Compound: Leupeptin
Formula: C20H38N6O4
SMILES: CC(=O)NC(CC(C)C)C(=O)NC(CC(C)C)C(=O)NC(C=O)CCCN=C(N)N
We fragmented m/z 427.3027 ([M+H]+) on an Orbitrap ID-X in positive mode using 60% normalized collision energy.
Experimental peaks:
82.0649 12; 86.0962 100; 97.0759 5; 98.0837 7; 99.0915 26; 100.0755 9; 128.1069 12; 141.1134 4.
